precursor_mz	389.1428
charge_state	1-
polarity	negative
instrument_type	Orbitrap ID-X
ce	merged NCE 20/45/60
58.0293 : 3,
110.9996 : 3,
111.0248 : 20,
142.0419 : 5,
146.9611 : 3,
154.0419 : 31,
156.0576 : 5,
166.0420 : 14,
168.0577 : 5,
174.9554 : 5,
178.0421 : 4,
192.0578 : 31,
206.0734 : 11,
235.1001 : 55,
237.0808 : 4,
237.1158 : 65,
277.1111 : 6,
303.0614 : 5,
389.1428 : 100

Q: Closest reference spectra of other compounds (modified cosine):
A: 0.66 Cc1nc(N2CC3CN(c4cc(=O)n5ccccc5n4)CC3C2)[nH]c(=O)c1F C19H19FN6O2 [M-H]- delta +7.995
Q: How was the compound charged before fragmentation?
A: [M-H]-
Q: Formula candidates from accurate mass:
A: C16H25Cl2FN6 (-0.3 ppm), C19H20F2N4O3 (-0.7 ppm), C16H33Cl2O4P (+1.9 ppm), C11H27N4O9P (-3.8 ppm), C17H25F2N2O4P (-4.9 ppm); 63 CHNOPSFCl formulas within 5 ppm
Q: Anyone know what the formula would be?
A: C19H20F2N4O3
Q: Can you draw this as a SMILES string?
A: [nH]1c(N2CC3CN(C(=O)COc4ccccc4F)CC3C2)nc(C)c(F)c1=O
